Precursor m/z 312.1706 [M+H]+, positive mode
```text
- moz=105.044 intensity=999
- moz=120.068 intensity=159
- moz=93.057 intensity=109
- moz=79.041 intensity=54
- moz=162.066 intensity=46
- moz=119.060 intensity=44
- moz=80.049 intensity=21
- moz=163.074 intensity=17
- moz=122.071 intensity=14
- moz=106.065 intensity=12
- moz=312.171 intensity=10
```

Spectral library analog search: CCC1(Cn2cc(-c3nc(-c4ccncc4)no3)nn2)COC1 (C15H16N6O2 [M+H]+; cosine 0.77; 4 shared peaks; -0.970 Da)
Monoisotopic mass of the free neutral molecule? 311.1634
Which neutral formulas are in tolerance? C18H21N3O2 (-0.2 ppm), C8H19F2N9O2 (+1.1 ppm), C15H25ClF3N (+1.8 ppm), C12H27Cl2N5 (-3.3 ppm); 13 CHNOPSFCl formulas within 5 ppm
Elemental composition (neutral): C18H21N3O2
Ion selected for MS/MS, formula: C18H22N3O2+
Structure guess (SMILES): CC(C)(C)c1ccccc1OCC(=O)NN=Cc1ccncc1
MS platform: Orbitrap ID-X
CE: NCE 45
